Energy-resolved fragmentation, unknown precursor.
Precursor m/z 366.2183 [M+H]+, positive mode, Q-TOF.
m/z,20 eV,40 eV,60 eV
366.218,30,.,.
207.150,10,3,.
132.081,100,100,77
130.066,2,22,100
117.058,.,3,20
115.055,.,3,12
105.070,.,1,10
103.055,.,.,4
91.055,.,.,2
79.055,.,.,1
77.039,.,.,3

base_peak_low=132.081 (C9H10N+); base_peak_high=130.066 (C9H8N+)
{"fragments": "132.081 C9H10N+; 130.066 C9H8N+; 117.058 C8H7N+; 115.055 C9H7+", "formula": "C22H27N3O2", "name": "N-[3-(2,2-dimethylpropanamido)-4-methylphenyl]-1,2,3,4-tetrahydroisoquinoline-3-carboxamide", "smiles": "c1cccc2c1CC(C(=O)Nc1ccc(C)c(NC(=O)C(C)(C)C)c1)NC2"}
